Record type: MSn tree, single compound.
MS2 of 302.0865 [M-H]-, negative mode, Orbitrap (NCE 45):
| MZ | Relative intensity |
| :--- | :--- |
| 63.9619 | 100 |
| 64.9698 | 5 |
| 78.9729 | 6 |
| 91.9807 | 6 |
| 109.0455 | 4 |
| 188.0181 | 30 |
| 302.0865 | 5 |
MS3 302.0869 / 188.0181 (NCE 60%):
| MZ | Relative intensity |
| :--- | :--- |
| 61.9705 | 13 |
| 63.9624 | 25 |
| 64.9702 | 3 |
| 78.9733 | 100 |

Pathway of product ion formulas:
C13H17FNO4S-, minus C6H10O2 gives C7H7FNO2S-
1. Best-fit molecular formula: C13H18FNO4S
2. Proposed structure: O=S(=O)(Cc1cccc(F)c1)NCC1(O)CCOCC1
